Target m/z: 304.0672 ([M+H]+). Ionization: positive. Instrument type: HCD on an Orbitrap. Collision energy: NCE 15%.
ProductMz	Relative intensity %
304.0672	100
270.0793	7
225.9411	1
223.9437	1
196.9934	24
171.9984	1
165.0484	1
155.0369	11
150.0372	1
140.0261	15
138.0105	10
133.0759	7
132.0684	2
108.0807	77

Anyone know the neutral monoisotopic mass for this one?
303.0597
Formula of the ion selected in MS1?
C15H15ClN3S+
Which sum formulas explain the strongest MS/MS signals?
196.9934 C8H6ClN2S+, 155.0369 C7H8ClN2+, 140.0261 C7H7ClN+, 138.0105 C7H5ClN+, 108.0807 C7H10N+
What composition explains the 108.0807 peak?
C7H10N+
What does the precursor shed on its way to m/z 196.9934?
C7H9N
Empirical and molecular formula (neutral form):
C15H14ClN3S
How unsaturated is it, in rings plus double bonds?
10
functional_groups:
aniline nitrogen; benzene ring; aryl chloride
Proper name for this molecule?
2-chlorobenzaldehyde N-(4-methylphenyl)thiosemicarbazone
Putative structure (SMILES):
Cc1ccc(NC(=S)NN=Cc2ccccc2Cl)cc1
